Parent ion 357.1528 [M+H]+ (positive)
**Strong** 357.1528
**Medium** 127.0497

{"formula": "C16H19F3N4O2", "fragments": "127.0497 C5H7N2O2+", "rdbe": "8", "groups": "imide, tertiary amine, aniline nitrogen, urea, benzene ring, piperazine, trifluoromethyl", "smiles": "O=C1CNC(=O)N1CCN1CCN(c2cccc(C(F)(F)F)c2)CC1", "instrument": "Orbitrap ID-X", "collision_energy": "20% (normalized)"}
